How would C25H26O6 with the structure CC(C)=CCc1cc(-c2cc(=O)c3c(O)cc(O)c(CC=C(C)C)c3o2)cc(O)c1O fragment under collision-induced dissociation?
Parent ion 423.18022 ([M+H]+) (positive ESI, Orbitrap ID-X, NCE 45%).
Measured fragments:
311.05499;1.00 C17H11O6+, 367.11703;0.60 C21H19O6+, 423.17984;0.04 C25H27O6+.
